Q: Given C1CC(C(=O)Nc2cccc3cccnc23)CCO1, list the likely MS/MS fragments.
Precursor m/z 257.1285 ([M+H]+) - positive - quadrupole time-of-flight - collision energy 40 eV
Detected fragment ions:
67.0550 0.08 (C5H7+)
85.0655 0.14 (C5H9O+)
128.0502 0.06 (C9H6N+)
144.0687 0.13 (C9H8N2+)
145.0763 1.00 (C9H9N2+)
155.0602 0.07 (C10H7N2+)
156.0685 0.05 (C10H8N2+)
157.0763 0.03 (C10H9N2+)
183.0921 0.02 (C12H11N2+)
193.0765 0.06 (C13H9N2+)
194.0840 0.04 (C13H10N2+)
206.0840 0.06 (C14H10N2+)
209.1077 0.20 (C14H13N2+)
239.1183 0.06 (C15H15N2O+)
Ion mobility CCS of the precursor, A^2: 158.6
